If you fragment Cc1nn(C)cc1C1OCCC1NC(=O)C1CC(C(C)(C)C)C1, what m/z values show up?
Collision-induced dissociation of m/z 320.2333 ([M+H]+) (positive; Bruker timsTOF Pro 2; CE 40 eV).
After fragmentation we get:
69.070 49 C5H9+; 86.060 22 C4H8NO+; 97.076 11 C5H9N2+; 109.076 15 C6H9N2+; 123.092 12 C7H11N2+; 135.092 9 C8H11N2+; 137.071 12 C7H9N2O+; 147.093 13 C9H11N2+; 152.119 43 C8H14N3+; 164.119 49 C9H14N3+; 165.103 14 C9H13N2O+; 182.130 100 C9H16N3O+
